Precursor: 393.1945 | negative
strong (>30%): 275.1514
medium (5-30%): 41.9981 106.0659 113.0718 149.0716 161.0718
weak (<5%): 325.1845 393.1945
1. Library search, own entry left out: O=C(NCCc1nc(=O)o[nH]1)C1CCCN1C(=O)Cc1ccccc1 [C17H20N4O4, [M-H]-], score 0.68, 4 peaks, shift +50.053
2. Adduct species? [M-H]-
3. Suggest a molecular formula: C22H26N4O3
4. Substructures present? amide; benzene ring; pyridine; pyrrolidine
5. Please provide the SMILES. C1CCC(C(=O)NCCC(=O)NCc2cccnc2)N1C(=O)Cc1ccccc1
6. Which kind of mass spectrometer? Orbitrap ID-X
7. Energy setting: merged NCE 20/30/60
